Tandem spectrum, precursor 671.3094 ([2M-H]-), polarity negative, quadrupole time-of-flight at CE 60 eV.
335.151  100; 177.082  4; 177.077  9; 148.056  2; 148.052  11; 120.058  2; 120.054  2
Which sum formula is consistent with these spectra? C19H20N4O2. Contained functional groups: amide, benzene ring, furan. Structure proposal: Cc1ccccc1C1CC1C(=O)NCCc1nnc(-c2ccco2)[nH]1. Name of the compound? N-{2-[5-(furan-2-yl)-4H-1,2,4-triazol-3-yl]ethyl}-2-(2-methylphenyl)cyclopropane-1-carboxamide.
